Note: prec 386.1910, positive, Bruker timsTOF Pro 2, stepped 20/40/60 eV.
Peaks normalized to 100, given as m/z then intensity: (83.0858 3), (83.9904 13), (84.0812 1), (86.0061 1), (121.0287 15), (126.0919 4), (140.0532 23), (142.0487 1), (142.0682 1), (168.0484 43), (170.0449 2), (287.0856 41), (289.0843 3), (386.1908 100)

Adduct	[M+H]+
Neutral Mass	385.1824
Formula	C21H27N3O2S
Groups	amide; benzene ring; piperidine; thiazole
Smiles	CC1CCN(C(=O)c2ccc(NC(=O)c3cnc(C(C)(C)C)s3)cc2)CC1
